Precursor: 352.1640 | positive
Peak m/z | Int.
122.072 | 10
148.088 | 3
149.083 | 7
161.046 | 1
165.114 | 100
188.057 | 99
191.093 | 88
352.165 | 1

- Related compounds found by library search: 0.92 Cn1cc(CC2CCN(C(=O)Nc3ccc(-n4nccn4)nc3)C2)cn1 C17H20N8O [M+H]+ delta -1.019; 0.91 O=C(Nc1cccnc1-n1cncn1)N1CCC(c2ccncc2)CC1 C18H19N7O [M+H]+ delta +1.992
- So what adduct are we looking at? [M+H]+
- Neutral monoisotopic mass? 351.1556
- Top-ranked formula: C16H17N9O
- Title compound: 4-(pyrimidin-2-yl)-N-[2-(1H-1,2,4-triazol-1-yl)pyridin-3-yl]piperazine-1-carboxamide
- Structure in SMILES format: O=C(Nc1cccnc1-n1cncn1)N1CCN(c2ncccn2)CC1
- Instrument: Bruker timsTOF Pro 2
- Collision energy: 20 eV
- CCS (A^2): 172.7
